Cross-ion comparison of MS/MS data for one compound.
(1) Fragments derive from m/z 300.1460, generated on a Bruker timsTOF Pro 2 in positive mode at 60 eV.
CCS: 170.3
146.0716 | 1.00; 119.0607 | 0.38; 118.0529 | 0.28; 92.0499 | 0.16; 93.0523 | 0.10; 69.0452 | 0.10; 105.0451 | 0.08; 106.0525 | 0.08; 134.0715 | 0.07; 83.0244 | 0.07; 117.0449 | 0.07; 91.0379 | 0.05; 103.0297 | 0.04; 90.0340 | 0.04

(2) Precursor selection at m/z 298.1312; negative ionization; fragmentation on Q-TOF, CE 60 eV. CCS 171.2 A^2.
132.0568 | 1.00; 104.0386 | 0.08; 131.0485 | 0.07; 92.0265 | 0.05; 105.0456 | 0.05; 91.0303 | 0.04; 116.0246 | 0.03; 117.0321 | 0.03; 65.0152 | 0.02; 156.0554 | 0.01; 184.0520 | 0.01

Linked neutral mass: 299.1387 from 300.1460 as [M+H]+, 299.1385 from 298.1312 as [M-H]-
1. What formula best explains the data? C15H17N5O2
2. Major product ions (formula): from the [M+H]+ precursor, 146.0716 C8H8N3+; 119.0607 C7H7N2+; 118.0529 C7H6N2+; 92.0499 C6H6N+; 69.0452 C3H5N2+
3. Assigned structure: Cc1cc(NCC2CCOC2c2nc(C)no2)c(C#N)cn1
